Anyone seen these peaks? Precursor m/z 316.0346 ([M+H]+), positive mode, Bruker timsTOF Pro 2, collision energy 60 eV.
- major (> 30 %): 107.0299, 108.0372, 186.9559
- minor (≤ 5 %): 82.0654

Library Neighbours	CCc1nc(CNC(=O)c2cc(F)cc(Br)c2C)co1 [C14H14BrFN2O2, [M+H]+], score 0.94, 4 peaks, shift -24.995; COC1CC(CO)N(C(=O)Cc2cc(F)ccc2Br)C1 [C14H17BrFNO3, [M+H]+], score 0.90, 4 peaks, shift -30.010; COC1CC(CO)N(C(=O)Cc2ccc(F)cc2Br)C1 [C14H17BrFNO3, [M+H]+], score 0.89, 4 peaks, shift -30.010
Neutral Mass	315.0270
Formula	C13H15BrFNO2
Precursor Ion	C13H16BrFNO2+
Fragments	186.9559 C7H5BrF+, 108.0372 C7H5F+, 107.0299 C7H4F+
Smiles	c1(F)ccc(Br)c(CN2CCCC(C(=O)O)C2)c1
Name	1-[(2-bromo-5-fluorophenyl)methyl]piperidine-3-carboxylic acid
